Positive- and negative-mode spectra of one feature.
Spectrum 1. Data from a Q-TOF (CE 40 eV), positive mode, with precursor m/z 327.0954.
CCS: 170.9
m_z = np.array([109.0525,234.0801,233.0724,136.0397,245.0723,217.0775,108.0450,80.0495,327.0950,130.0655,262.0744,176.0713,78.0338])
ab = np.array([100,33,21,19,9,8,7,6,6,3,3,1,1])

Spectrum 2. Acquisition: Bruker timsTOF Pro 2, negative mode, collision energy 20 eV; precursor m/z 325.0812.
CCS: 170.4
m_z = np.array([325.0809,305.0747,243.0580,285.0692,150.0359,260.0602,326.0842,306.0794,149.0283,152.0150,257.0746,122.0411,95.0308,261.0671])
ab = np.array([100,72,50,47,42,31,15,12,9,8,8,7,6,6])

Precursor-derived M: 326.0881 from 327.0954 as [M+H]+; 326.0885 from 325.0812 as [M-H]-.
1. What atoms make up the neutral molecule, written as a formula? C15H13F3N2O3
2. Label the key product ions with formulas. from the [M+H]+ precursor, 245.0723 C13H10FN2O2+; 234.0801 C12H11FN2O2+; 233.0724 C12H10FN2O2+; 136.0397 C7H6NO2+; 109.0525 C6H7NO+
3. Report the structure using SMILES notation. Cn1ccc(C(=O)Nc2ccc(F)cc2OCC(F)F)cc1=O
4. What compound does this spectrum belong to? N-[2-(2,2-difluoroethoxy)-4-fluorophenyl]-1-methyl-2-oxo-1,2-dihydropyridine-4-carboxamide
